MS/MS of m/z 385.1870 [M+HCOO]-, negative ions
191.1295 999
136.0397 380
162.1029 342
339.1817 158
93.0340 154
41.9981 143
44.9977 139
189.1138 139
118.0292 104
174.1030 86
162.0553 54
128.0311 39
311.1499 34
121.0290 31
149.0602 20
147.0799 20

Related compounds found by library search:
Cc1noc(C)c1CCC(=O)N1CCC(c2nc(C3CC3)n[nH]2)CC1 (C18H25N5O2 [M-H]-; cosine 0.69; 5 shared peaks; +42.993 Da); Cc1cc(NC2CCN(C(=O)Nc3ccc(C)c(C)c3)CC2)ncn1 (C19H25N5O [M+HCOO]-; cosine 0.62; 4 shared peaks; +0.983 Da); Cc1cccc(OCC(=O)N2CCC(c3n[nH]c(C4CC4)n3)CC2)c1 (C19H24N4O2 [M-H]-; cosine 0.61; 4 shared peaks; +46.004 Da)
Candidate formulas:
C18H28O6 (+0.6 ppm), C12H21FN10O (+1.2 ppm), C16H28ClF3N2 (-1.5 ppm), C19H24N4O2 (-3.3 ppm); 19 CHNOPSFCl formulas within 5 ppm
Give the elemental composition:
C19H24N4O2
Key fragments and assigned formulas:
339.1817 C19H23N4O2-; 162.1029 C9H12N3-; 136.0397 C7H6NO2-; 93.0340 C6H5O-; 41.9981 CNO-
MS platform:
Orbitrap ID-X
Collision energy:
60% (normalized)
